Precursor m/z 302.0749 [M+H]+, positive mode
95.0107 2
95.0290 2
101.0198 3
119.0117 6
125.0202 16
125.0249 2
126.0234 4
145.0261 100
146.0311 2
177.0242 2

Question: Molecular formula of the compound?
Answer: C12H10F3N3O3
Question: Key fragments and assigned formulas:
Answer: 145.0261 C7H4F3+, 125.0202 C7H3F2+
Question: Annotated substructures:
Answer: amide, benzene ring, aryl fluoride
Question: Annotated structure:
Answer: CC(NC(=O)Cc1cc(F)c(F)cc1F)c1noc(O)n1
Question: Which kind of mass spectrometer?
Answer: Bruker timsTOF Pro 2
Question: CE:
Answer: 60 eV
Question: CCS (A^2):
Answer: 233.0
